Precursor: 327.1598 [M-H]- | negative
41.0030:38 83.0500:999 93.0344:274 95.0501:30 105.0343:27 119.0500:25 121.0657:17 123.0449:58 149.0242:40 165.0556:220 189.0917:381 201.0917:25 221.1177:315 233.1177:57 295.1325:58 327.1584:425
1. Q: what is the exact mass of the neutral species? 328.1675
2. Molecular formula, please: C20H24O4
3. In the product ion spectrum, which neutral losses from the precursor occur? CH4O (methanol) to 295.1325
4. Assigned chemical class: Linear diarylheptanoids
5. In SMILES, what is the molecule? c1cc(CCC(=O)CC(CCc2ccc(O)cc2)OC)ccc1O
6. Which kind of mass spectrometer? Orbitrap ID-X
7. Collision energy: NCE 20/30/60 merged
